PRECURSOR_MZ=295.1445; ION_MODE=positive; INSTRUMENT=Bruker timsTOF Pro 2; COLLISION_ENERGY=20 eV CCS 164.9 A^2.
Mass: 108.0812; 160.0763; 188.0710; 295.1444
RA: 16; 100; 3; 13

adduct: [M+H]+
neutral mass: 294.1368
formula: C18H18N2O2
precursor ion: C18H19N2O2+
fragments: 188.0710 C11H10NO2+, 160.0763 C10H10NO+, 108.0812 C7H10N+
groups: amide, lactam, benzene ring
smiles: CN(C(=O)C1CC(=O)N(C)c2ccccc21)c1ccccc1
name: N,1-dimethyl-2-oxo-N-phenyl-1,2,3,4-tetrahydroquinoline-4-carboxamide
